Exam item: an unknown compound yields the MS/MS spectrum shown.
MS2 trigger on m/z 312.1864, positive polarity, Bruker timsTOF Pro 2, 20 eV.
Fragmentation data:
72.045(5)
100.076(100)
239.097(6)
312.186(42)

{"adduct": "[M+H]+", "formula": "C14H25N5OS", "smiles": "CCN(CC)C(=O)N1CCN(c2nc(C(C)C)ns2)CC1", "name": "N,N-diethyl-4-[3-(propan-2-yl)-1,2,4-thiadiazol-5-yl]piperazine-1-carboxamide"}
